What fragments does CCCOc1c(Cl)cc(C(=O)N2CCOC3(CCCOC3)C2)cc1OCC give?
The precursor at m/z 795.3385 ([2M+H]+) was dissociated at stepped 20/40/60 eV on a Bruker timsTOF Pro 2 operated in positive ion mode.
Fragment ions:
97.066 80 C6H9O+
199.016 82 C9H8ClO3+
241.063 243 C12H14ClO3+
398.174 999 C20H29ClNO5+
